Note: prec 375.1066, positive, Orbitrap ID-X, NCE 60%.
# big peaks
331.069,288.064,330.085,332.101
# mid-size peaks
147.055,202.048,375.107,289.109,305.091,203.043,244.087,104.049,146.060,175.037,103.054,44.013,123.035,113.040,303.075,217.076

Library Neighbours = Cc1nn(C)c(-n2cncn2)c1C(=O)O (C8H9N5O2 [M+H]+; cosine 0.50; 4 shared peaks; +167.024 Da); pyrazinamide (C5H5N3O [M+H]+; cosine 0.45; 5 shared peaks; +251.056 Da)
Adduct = [M+H]+
Formula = C18H13F3N4O2
Fragments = 332.101 C17H13F3N3O+, 330.085 C17H11F3N3O+, 244.087 C16H10N3+, 104.049 C7H6N+, 44.013 CH2NO+
Class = Diazines / Pyrimidines and pyrimidine derivatives
Name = GNF-2
Smiles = c1cc(Nc2cc(-c3cccc(C(N)=O)c3)ncn2)ccc1OC(F)(F)F
